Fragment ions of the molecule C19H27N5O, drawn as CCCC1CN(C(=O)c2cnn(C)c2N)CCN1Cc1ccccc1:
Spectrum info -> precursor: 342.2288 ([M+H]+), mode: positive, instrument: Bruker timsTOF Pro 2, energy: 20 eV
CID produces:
91.0548 / 21 (C7H7+); 124.0511 / 862 (C5H6N3O+); 155.1184 / 34 (C8H15N2O+); 167.0931 / 41 (C7H11N4O+); 188.1189 / 32 (C11H14N3+); 214.0984 / 42 (C12H12N3O+); 219.1863 / 806 (C14H23N2+); 235.1563 / 66 (C12H19N4O+); 245.1656 / 47 (C15H21N2O+); 257.1403 / 130 (C14H17N4O+); 342.2296 / 1000 (C19H28N5O+)
CCS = 187.1
